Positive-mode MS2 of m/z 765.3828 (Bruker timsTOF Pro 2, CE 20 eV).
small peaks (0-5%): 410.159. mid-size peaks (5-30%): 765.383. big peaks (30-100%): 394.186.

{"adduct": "[2M+Na]+", "formula": "C19H25N5O3"}
